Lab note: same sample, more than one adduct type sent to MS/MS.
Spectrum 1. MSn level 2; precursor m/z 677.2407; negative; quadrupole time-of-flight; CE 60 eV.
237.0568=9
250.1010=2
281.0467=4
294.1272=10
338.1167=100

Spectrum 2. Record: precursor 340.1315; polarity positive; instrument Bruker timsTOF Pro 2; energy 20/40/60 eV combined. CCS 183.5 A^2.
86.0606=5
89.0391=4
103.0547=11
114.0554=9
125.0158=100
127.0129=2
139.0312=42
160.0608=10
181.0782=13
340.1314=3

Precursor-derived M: 339.1240 from 677.2407 as [2M-H]-, 339.1242 from 340.1315 as [M+H]+.
Neutral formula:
C17H22ClNO4
Main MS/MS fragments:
from the [2M-H]- precursor, 338.1167 C17H21ClNO4-, 294.1272 C16H21ClNO2-
Assigned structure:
CCC(C)C(NC(=O)C1CCC(C(=O)O)O1)c1ccc(Cl)cc1
